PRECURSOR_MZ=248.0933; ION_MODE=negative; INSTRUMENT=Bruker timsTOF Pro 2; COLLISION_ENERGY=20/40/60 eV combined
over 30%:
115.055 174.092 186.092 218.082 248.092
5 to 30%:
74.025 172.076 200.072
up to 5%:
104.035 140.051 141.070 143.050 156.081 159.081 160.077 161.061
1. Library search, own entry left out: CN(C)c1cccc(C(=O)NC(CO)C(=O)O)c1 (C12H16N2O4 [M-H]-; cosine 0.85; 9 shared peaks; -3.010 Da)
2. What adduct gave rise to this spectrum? [M-H]-
3. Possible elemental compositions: C13H15NO4 (+1.9 ppm), C10H16FNO5 (-2.7 ppm), C7H16N5O3P (+6.0 ppm), C14H16FNS (+7.3 ppm); 10 CHNOPSFCl formulas within 10 ppm
4. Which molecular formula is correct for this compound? C13H15NO4
5. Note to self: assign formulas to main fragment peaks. 218.082 C12H12NO3-; 200.072 C12H10NO2-; 186.092 C12H12NO-; 174.092 C11H12NO-; 115.055 C9H7-
6. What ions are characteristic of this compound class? 74.025 = glycinate
7. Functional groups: carboxylic acid; amide; alcohol; benzene ring
8. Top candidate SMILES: O=C(NC(CO)C(=O)O)C1Cc2ccccc2C1
